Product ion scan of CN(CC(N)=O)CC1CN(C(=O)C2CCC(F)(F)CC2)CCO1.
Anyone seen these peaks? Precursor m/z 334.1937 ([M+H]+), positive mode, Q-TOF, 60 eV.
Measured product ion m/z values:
127.0872 6 C6H11N2O+
119.0673 11 C6H9F2+
100.0764 9 C5H10NO+
99.0608 100 C6H8F+
98.0608 7 C5H8NO+
82.0654 3 C5H8N+
79.0550 40
77.0393 13
70.0651 4 C4H8N+
